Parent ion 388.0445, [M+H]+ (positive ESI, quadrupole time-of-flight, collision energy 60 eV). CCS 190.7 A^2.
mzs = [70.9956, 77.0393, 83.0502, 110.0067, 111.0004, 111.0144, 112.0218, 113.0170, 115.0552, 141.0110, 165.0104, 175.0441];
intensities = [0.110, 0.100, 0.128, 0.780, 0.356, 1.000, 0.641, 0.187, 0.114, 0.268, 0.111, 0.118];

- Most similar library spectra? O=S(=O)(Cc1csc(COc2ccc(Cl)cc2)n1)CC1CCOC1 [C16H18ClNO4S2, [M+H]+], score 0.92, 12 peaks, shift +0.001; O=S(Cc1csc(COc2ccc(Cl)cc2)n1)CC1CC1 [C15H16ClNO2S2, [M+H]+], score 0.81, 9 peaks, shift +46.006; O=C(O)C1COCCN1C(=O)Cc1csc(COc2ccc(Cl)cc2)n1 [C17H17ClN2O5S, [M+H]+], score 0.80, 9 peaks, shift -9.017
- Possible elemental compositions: C13H12F2N5O3PS (+1.5 ppm), C16H18ClNO4S2 (+1.7 ppm), C10H20ClF2NO6S2 (-4.2 ppm), C8H14ClF4N5O4S (-4.9 ppm), C9H10ClF4N9S (-8.3 ppm); 185 CHNOPSFCl formulas within 10 ppm
- Deduce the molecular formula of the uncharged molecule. C16H18ClNO4S2
- Exercise: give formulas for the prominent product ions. 141.0110 C7H6ClO+, 112.0218 C5H6NS+, 111.0144 C5H5NS+, 111.0004 C6H4Cl+, 110.0067 C5H4NS+, 83.0502 C5H7O+, 77.0393 C6H5+, 70.9956 C3H3S+
- Identify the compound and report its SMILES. O=S(=O)(Cc1csc(COc2ccc(Cl)cc2)n1)C1CCOCC1
